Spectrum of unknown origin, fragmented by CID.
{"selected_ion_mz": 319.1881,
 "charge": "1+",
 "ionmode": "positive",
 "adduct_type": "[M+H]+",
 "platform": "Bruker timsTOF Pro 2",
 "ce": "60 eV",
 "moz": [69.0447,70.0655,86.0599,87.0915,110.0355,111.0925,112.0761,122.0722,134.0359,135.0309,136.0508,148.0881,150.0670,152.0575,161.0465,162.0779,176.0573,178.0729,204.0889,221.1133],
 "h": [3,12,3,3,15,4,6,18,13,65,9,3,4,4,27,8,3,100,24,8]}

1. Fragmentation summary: 204.0889 C9H10N5O+; 178.0729 C7H8N5O+; 161.0465 C7H5N4O+; 135.0309 C5H3N4O+; 70.0655 C4H8N+
2. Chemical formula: C15H22N6O2
3. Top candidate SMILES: CC(=O)N1CCN(c2nc3c(cnn3C(C)(C)C)c(=O)[nH]2)CC1
